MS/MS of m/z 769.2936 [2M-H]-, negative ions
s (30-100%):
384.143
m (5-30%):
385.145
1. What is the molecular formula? C19H22F3NO4
2. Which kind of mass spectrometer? Bruker timsTOF Pro 2
3. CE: 20 eV
4. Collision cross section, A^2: 261.6
